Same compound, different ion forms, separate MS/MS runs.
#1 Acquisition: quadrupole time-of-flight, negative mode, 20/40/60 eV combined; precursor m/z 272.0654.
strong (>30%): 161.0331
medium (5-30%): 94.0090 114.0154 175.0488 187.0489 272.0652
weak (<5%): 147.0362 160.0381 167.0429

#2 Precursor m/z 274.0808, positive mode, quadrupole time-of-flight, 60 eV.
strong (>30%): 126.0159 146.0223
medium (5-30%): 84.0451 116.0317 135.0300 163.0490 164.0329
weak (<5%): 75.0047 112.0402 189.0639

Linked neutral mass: 273.0727 from 272.0654 as [M-H]-; 273.0735 from 274.0808 as [M+H]+
Q: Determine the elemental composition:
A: C11H10F3N3O2
Q: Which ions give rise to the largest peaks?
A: from the [M-H]- precursor, 187.0489 C8H6F3N2-; 175.0488 C7H6F3N2-; 161.0331 C6H4F3N2-; 160.0381 C7H5F3N-; 147.0362 C8H4FN2-
Q: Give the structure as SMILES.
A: CN1C(=O)CC(Nc2ccc(C(F)(F)F)cn2)C1=O
